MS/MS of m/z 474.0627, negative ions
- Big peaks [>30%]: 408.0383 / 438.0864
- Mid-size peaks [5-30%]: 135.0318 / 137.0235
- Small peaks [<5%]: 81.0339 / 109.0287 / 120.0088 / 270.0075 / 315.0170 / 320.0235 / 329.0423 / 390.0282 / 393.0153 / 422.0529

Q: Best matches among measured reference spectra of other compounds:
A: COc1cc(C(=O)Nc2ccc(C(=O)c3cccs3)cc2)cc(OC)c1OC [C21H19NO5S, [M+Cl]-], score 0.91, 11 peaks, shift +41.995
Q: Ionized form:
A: [M+Cl]-
Q: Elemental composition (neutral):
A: C22H18ClN3O5
Q: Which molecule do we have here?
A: N-(4-chloro-3-[1,3]oxazolo[4,5-b]pyridin-2-ylphenyl)-3,4,5-trimethoxybenzamide
Q: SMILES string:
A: COc1cc(C(=O)Nc2ccc(Cl)c(-c3nc4ncccc4o3)c2)cc(OC)c1OC
Q: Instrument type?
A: Orbitrap ID-X
Q: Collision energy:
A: stepped or merged NCE 15/20/60
